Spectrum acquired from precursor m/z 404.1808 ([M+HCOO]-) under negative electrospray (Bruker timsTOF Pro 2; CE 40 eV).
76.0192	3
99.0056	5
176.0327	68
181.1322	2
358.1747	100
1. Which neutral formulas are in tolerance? C17H24F3N3O2 (+1.5 ppm), C20H21N7 (-9.0 ppm), C15H26FN5O2S (+9.7 ppm); 51 CHNOPSFCl formulas within 10 ppm
2. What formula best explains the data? C17H24F3N3O2
3. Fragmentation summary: 358.1747 C17H23F3N3O2-, 176.0327 C7H5F3NO-, 76.0192 C5H2N-
4. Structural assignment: O(CC(F)(F)F)c1ccc(C(=O)NC2CC(C)(C)NC(C)(C)C2)cn1
